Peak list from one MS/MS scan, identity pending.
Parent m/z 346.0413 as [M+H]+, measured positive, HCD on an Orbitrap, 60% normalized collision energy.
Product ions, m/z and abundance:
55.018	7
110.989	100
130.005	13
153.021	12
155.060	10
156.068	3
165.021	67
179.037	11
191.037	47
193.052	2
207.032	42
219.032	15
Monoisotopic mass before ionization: 345.0339
What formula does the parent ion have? C16H13ClN3O2S+
Propose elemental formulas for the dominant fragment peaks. 219.032 C11H8ClN2O+, 207.032 C10H8ClN2O+, 191.037 C10H8ClN2+, 165.021 C8H6ClN2+, 110.989 C5H3OS+
What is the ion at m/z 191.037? C10H8ClN2+
What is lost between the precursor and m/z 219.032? C5H5NOS
What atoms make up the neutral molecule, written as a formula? C16H12ClN3O2S
Calc. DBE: 12
Functional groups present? amide; pyridine; thiophene; pyrimidine; aryl chloride
Propose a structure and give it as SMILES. O=C(c1ccsc1)N1CCc2nc3ccc(Cl)cn3c(=O)c2C1
